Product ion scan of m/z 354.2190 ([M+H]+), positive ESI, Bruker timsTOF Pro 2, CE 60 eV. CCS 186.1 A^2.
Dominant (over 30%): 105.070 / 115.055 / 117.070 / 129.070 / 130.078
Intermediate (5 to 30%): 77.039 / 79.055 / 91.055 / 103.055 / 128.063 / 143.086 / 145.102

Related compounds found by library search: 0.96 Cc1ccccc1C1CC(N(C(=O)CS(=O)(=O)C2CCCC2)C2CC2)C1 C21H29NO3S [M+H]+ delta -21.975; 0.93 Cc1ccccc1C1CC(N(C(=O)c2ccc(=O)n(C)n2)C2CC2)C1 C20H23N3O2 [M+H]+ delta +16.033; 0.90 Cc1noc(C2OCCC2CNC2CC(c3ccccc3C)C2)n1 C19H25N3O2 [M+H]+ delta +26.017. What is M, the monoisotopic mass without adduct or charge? 353.2103. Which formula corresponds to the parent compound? C21H27N3O2. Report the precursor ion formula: C21H28N3O2+. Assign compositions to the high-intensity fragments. 130.078 C10H10+, 129.070 C10H9+, 117.070 C9H9+, 115.055 C9H7+, 105.070 C8H9+. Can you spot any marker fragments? 91.055 = benzyl/tropylium; 77.039 = phenyl. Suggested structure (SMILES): Cc1ccccc1C1CC(NCC2CCOC2c2nc(C3CC3)no2)C1.
